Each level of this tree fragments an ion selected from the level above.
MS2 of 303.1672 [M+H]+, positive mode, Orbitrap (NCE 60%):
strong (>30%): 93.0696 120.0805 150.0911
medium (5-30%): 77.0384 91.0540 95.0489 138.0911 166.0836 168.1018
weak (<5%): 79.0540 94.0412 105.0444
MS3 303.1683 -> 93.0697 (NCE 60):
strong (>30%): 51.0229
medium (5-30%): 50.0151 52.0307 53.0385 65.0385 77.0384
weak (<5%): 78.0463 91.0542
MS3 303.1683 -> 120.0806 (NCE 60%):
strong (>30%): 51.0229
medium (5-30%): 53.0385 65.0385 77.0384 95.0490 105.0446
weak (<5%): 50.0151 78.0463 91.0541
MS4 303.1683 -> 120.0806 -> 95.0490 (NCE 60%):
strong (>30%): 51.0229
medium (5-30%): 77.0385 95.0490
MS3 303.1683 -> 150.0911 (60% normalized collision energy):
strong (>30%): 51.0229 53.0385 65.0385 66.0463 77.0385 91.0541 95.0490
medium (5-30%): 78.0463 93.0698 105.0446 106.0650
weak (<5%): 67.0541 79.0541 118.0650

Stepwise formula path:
C15H22F3N2O+ -(C7H12F3NO)-> C8H10N+
C15H22F3N2O+ -(C6H10F3N)-> C9H12NO+
{"formula": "C15H21F3N2O", "smiles": "COc1c(C)cnc(CN2CCC(C(F)(F)F)CC2)c1C"}
